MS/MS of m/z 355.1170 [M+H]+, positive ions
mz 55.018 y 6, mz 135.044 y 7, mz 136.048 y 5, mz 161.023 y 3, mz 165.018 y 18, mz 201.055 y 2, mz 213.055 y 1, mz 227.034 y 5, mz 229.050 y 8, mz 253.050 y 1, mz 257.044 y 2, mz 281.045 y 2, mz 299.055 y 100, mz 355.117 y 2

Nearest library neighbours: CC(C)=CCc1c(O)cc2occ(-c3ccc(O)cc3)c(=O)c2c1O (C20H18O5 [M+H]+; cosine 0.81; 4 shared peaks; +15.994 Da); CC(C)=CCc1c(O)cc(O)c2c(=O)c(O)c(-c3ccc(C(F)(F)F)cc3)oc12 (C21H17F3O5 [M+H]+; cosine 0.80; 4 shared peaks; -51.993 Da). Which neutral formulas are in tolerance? C20H18O6 (-1.7 ppm), C15H27ClO3S2 (+2.0 ppm), C16H15ClN8 (-3.1 ppm), C13H23F5OS2 (-3.7 ppm), C14H24Cl2N2O4 (-4.5 ppm); 51 CHNOPSFCl formulas within 5 ppm. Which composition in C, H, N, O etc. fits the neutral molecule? C20H18O6. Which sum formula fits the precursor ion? C20H19O6+. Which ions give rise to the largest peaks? 299.055 C16H11O6+; 229.050 C13H9O4+; 227.034 C13H7O4+; 135.044 C8H7O2+. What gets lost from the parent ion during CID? C4H8 (butene) to 299.055. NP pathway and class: Shikimates and Phenylpropanoids; Isoflavonoids. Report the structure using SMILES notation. Oc1ccc(-c2coc3c(CC=C(C)C)c(O)cc(O)c3c2=O)c(O)c1. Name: 2,3-Dehydrokievitone. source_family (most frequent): Fabaceae. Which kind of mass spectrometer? Orbitrap ID-X. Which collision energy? NCE 45.
